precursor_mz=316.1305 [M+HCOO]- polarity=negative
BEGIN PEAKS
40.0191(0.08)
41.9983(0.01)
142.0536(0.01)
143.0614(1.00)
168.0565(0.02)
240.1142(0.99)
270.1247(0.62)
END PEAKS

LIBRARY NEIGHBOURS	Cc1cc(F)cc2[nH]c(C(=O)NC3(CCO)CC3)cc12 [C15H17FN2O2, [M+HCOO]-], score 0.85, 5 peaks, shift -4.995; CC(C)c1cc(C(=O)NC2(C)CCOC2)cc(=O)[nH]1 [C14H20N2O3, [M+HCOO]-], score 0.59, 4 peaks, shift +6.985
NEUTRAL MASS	271.1321
FORMULA	C15H17N3O2
SMILES	n1cc(C(=O)NCC2(C)COC2)[nH]c1-c1ccccc1
INSTRUMENT	Orbitrap ID-X, MSn scans merged into one pseudo-MS2
COLLISION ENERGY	stepped or merged NCE 20/30/40/60
